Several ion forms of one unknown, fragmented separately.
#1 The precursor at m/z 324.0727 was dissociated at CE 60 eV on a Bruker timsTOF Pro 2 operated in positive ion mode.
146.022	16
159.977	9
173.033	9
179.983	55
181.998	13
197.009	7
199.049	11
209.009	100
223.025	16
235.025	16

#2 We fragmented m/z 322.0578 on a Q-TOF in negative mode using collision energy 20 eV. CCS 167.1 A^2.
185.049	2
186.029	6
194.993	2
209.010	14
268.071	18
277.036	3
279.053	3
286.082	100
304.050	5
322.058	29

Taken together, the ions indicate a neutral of 323.0654 from 324.0727 as [M+H]+, 323.0651 from 322.0578 as [M-H]-.
Formula	C12H13ClF3N3O2
Fragments	from the [M+H]+ precursor, 235.025 C9H7ClF3N2+, 223.025 C8H7ClF3N2+, 209.009 C7H5ClF3N2+, 179.983 C6H2ClF3N+, 146.022 C6H3F3N+
Smiles	NC(=O)C1(O)CCCN(c2ncc(C(F)(F)F)cc2Cl)C1
